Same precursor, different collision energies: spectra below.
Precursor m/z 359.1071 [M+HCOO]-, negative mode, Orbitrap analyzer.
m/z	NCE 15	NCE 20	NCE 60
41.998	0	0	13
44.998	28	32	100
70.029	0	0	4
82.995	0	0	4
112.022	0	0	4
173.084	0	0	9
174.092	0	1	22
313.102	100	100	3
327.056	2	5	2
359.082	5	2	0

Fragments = 313.102 C17H17N2O2S-; 174.092 C11H12NO-; 41.998 CNO-
Formula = C17H18N2O2S
Smiles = C1(C(=O)Nc2ccc(CC(=O)NCc3cccs3)cc2)CC1
